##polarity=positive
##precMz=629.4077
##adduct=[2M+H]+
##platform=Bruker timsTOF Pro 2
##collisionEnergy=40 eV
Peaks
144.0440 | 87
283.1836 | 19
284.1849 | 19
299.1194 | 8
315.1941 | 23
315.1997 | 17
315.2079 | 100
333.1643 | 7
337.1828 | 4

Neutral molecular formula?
C19H26N2O2
Can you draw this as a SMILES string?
COCCC1(CNC(=O)c2ccc3cc[nH]c3c2)CCCCC1
